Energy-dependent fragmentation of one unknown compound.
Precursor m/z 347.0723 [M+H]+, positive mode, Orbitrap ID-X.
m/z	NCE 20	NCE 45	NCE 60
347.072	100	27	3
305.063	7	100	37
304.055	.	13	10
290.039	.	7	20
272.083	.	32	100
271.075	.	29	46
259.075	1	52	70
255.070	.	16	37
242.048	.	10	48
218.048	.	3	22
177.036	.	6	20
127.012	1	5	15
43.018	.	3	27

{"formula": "C16H15ClN4OS", "smiles": "CC(=O)CSc1nnc(C)c2c(C)n(-c3ccccc3Cl)nc12"}
